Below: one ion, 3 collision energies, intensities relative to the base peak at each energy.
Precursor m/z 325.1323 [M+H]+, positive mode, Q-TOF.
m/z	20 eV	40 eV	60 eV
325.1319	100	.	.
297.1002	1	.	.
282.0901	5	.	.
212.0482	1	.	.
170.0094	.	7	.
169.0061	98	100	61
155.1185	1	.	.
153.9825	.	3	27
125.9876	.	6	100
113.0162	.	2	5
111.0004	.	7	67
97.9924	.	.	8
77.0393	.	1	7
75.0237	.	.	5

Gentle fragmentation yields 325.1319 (C16H22ClN2O3+) as the main ion, while stronger fragmentation makes 125.9876 (C6H3ClO+) the main ion.
1. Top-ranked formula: C16H21ClN2O3
2. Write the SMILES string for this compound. c1(Cl)ccc(OC)c(C(=O)N2CCN(C3CCOC3)CC2)c1
3. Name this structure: 1-(5-chloro-2-methoxybenzoyl)-4-(oxolan-3-yl)piperazine
